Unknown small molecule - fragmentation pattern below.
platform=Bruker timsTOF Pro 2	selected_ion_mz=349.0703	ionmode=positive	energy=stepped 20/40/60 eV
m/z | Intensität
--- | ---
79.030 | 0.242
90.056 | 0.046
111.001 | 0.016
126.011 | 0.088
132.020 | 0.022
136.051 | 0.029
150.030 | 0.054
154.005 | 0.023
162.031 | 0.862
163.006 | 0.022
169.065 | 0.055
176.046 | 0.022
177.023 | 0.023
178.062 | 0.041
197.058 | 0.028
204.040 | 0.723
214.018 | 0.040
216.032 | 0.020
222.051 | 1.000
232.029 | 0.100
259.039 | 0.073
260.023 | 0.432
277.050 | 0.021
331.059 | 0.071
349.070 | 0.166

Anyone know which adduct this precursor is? [M+H]+
Give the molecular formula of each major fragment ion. 260.023 C12H7ClN3O2+; 232.029 C11H7ClN3O+; 222.051 C9H8N3O4+; 204.040 C9H6N3O3+; 162.031 C7H4N3O2+
What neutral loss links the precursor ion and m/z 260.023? C3H7NO2
Give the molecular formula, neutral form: C15H13ClN4O4
Rings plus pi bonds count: 11
What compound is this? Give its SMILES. O=C(Nc1ccc(Cl)cc1)c1nccnc1C(=O)NCCC(=O)O
